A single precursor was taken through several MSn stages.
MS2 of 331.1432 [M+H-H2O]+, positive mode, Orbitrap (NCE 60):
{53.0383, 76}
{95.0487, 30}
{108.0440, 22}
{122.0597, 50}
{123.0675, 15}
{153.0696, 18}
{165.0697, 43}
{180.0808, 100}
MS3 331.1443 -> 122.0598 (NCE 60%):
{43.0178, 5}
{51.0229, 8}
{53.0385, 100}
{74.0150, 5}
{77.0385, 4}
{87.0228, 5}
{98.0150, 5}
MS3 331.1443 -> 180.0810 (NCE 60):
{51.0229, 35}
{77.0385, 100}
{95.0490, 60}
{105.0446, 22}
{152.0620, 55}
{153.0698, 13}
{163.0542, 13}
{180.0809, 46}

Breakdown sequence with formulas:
C21H19N2O2+ -(C14H11NO)-> C7H8NO+
C21H19N2O2+ -(C8H9NO2)-> C13H10N+
Give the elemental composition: C21H20N2O3. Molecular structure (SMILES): CC(=NNC(=O)C(O)(c1ccccc1)c1ccccc1)c1ccc(C)o1.
